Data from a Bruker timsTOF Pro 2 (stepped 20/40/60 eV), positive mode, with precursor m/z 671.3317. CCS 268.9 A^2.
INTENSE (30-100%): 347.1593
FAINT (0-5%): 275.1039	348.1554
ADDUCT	[2M+Na]+
FORMULA	C17H20N6O
FRAGMENTS	347.1593 C17H20N6NaO+
SMILES	N(C(=O)c1cc(C2CC2)n(C(C)(C)C)n1)c1ccnc2ccnn12
NAME	1-tert-butyl-5-cyclopropyl-N-{pyrazolo[1,5-a]pyrimidin-7-yl}-1H-pyrazole-3-carboxamide
